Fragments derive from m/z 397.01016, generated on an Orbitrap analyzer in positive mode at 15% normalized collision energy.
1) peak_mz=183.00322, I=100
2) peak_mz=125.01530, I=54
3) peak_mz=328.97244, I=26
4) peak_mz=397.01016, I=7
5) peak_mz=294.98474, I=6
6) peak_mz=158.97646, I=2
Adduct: [M+H]+
Neutral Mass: 396.0022
Formula: C18H15Cl3N2S
Precursor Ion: C18H16Cl3N2S+
Fragments: 328.97244 C15H12Cl3S+, 183.00322 C9H8ClS+, 125.01530 C7H6Cl+
Class: Benzene and substituted derivatives / Halobenzenes
Smiles: Clc1ccc(C(Cn2ccnc2)SCc2ccc(Cl)cc2)c(Cl)c1
